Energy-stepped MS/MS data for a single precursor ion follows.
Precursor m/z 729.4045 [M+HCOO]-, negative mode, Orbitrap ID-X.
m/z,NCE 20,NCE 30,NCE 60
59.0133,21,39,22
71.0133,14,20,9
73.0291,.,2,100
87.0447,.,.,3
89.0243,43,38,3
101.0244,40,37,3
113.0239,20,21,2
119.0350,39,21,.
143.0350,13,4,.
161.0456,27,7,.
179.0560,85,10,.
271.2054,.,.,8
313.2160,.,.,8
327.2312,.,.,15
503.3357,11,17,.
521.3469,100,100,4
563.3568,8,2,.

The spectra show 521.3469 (C30H49O7-) as the strongest signal at low energy, with 73.0291 (C3H5O2-) taking its place at high energy.
- Give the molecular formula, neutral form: C36H60O12
- Please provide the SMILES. CC(CC(O)C(O)C(C)(C)O)C1CCC2(C)C3CCC4C(C)(C(=O)OC5OC(CO)C(O)C(O)C5O)C(O)CC(O)C45CC35CCC12C
